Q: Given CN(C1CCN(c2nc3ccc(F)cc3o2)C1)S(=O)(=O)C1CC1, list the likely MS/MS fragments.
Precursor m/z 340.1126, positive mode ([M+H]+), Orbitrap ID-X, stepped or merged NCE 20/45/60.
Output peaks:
| m/z | rel. int. | ion |
|---|---|---|
| 68.049 | 6 | C4H6N+ |
| 70.065 | 28 | C4H8N+ |
| 110.084 | 4 |  |
| 138.035 | 5 | C7H5FNO+ |
| 163.043 | 3 |  |
| 165.046 | 12 | C8H6FN2O+ |
| 166.054 | 14 |  |
| 189.046 | 6 | C10H6FN2O+ |
| 204.069 | 8 |  |
| 205.077 | 25 | C11H10FN2O+ |
| 207.080 | 3 |  |
| 220.088 | 3 | C11H11FN3O+ |
| 235.112 | 3 |  |
| 340.112 | 100 | C15H19FN3O3S+ |
